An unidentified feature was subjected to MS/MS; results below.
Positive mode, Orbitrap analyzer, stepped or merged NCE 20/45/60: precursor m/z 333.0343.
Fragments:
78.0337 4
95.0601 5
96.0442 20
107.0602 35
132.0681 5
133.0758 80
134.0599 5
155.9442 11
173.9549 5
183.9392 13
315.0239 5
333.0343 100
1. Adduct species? [M+H]+
2. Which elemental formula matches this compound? C14H13BrN4O
3. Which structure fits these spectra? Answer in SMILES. O=C(NC1CN(c2ccccn2)C1)c1cncc(Br)c1
